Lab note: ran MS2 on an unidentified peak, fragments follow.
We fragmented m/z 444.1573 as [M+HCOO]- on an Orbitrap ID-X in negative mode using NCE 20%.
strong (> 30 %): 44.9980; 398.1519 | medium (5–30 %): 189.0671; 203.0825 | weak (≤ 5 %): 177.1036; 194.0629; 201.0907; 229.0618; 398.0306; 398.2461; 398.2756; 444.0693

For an [M+HCOO]- ion, the uncharged species has mass 444.1573 - 44.9982 = 399.1591 Da.
formula_candidates=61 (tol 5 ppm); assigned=C21H22FN3O4; error=-0.8 ppm; rdbe=12
Subformula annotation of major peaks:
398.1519 C21H21FN3O4-, loss of formic acid from the adduct (CH2O2)
203.0825 C11H11N2O2-, loss of C11H12FNO4
189.0671 C10H9N2O2-, loss of C12H14FNO4
Matched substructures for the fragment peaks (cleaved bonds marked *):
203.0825 *Cn1c(=O)n(CC)c(=O)c2ccccc21
189.0671 *n1c(=O)n(CC)c(=O)c2ccccc21
Structure: CCn1c(=O)c2ccccc2n(CC(=O)NC(C)c2cc(F)ccc2OC)c1=O (C21H22FN3O4).
